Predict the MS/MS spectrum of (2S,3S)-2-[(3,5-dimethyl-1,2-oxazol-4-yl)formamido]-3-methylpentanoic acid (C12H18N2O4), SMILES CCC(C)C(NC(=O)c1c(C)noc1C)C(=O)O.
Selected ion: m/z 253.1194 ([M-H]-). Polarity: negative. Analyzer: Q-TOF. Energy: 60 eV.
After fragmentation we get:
30-100% at m/z 65.9989,82.0292,83.0140.
5-30% at m/z 94.0290,96.0471,98.0633,108.0516,109.0418,110.0268,123.0201,124.0406,137.0352,151.0495.
0-5% at m/z 81.0221.
